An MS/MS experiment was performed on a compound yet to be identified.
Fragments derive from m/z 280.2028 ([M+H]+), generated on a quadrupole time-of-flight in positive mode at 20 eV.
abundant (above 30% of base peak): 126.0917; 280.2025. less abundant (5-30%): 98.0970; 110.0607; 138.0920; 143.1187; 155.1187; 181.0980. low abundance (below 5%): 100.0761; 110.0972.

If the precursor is [M+H]+, then M = 280.2028 - 1.0073 = 279.1955 Da.
We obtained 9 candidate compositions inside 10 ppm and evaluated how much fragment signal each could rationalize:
C8H25N9S +0.6 ppm, 4%
C12H26FN3O3 -1.1 ppm, 9%
C15H25N3O2 +3.0 ppm, 100%
C8H22FN9O +8.6 ppm, 82%
C12H29N3O2S -9.0 ppm, 9%
Top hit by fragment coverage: C15H25N3O2 [+3.0 ppm, RDBE 5]
Explained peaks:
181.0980 C9H13N2O2+, loss of C6H13N
155.1187 C8H15N2O+, loss of C7H11NO
143.1187 C7H15N2O+, loss of C8H11NO
138.0920 C8H12NO+, loss of C7H14N2O
126.0917 C7H12NO+, loss of C8H14N2O
110.0607 C6H8NO+, loss of C9H18N2O
98.0970 C6H12N+, loss of C9H14N2O2
Annotated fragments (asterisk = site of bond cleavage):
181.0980 *C(=O)NCc1c(CC)noc1CC
155.1187 *CNC(=O)NC1CCCC1C
143.1187 *NC(=O)NC1CCCC1C
138.0920 *Cc1c(CC)noc1CC
The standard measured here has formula C15H25N3O2 and structure C1(NC(=O)NCc2c(CC)noc2CC)CCCC1C.
